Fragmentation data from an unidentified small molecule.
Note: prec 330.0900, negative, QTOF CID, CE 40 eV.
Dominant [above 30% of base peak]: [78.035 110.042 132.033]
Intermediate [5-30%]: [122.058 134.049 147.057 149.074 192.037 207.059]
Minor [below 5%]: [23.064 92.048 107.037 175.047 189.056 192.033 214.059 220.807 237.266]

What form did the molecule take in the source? [M-H]-
So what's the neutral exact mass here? 331.0968
Peak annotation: 132.033 C7H4N2O-, 110.042 C6H5FN-, 78.035 C5H4N-
Give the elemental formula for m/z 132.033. C7H4N2O-
Which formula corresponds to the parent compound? C16H14FN3O4
Structure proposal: O=C(c1ccc(C(=O)O)nc1)N(C)CC(=O)Nc1cccc(F)c1
